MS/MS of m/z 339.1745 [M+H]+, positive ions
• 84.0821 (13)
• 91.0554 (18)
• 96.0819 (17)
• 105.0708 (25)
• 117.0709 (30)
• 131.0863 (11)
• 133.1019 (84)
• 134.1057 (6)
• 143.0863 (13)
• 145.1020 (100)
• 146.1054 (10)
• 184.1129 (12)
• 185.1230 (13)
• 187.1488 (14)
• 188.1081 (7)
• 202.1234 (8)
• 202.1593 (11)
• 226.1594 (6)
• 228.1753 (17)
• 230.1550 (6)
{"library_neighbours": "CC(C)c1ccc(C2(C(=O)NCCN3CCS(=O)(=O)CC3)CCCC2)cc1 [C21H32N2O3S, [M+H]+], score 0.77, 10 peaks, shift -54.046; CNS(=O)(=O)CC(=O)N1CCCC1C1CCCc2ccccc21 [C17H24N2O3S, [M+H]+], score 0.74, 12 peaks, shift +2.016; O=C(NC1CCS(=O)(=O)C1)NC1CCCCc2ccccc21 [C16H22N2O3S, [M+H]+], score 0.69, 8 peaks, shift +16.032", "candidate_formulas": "C15H20F2N6O (+1.6 ppm), C17H26N2O3S (+2.4 ppm), C13H26N2O8 (-5.0 ppm), C9H22F4N6O3 (-5.1 ppm), C11H27N6O2PS (+5.4 ppm); 43 CHNOPSFCl formulas within 10 ppm", "formula": "C17H26N2O3S", "rdbe": "6", "smiles": "C(C(=O)N1CCCCC1c1ccc(C(C)C)cc1)S(=O)(=O)NC", "name": "N-methyl-2-oxo-2-{2-[4-(propan-2-yl)phenyl]piperidin-1-yl}ethane-1-sulfonamide", "instrument": "Bruker timsTOF Pro 2", "collision_energy": "40 eV", "ccs": "183.6"}
